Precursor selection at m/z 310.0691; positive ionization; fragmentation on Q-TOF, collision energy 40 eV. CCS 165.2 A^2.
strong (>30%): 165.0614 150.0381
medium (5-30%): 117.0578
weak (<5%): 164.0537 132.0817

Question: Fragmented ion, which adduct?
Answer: [M+H]+
Question: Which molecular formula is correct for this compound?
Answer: C13H15N3O2S2
Question: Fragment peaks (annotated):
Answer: 165.0614 C9H11NS+; 150.0381 C8H8NS+; 117.0578 C8H7N+
Question: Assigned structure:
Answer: Cc1ncc(S(=O)(=O)N2c3ccccc3SCC2C)[nH]1
